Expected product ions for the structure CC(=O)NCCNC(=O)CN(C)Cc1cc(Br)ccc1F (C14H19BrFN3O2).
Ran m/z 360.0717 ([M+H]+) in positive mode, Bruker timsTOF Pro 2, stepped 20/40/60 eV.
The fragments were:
107.0295   56 = C7H4F+, 108.0374   177 = C7H5F+, 186.9556   1000 = C7H5BrF+, 229.9979   595 = C9H10BrFN+, 360.0721   232 = C14H20BrFN3O2+
